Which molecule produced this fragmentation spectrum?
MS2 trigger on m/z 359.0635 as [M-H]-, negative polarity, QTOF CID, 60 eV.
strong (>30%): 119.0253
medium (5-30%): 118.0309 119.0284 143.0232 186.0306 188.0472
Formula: C13H14F2N4O4S
Groups: sulfonamide, pyridine
Smiles: FC(F)COc1ccnc(-c2noc(C3CCN(C)S3(=O)=O)n2)c1
